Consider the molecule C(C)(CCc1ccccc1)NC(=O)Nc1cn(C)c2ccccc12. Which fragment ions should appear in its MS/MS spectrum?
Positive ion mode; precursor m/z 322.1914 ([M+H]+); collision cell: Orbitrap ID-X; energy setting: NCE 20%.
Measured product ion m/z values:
ms2 = [
    (91.0542,2,"C7H7+"),
    (126.0912,3),
    (146.0836,5,"C9H10N2+"),
    (147.0915,100,"C9H11N2+"),
    (150.1276,24,"C10H16N+"),
    (190.0975,4,"C10H12N3O+"),
    (202.1228,6),
    (322.1910,30,"C20H24N3O+")
]
